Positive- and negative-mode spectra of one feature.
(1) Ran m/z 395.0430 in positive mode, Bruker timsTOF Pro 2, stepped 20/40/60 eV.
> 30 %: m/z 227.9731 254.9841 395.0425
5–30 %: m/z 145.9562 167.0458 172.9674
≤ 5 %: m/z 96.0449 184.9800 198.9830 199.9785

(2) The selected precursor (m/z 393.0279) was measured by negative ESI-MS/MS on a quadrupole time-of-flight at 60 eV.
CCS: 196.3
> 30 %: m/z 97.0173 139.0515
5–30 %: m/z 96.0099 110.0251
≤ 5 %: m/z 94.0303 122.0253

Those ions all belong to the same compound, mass 394.0357 from 395.0430 as [M+H]+; 394.0352 from 393.0279 as [M-H]-.
Formula	C15H12Cl2N6O3
Fragments	from the [M+H]+ precursor, 167.0458 C7H7N2O3+; 145.9562 C5H2Cl2N+; 96.0449 C5H6NO+
Smiles	O=C1NC(=O)C2CN(C(=O)Nc3cnn(-c4ncc(Cl)cc4Cl)c3)CC12
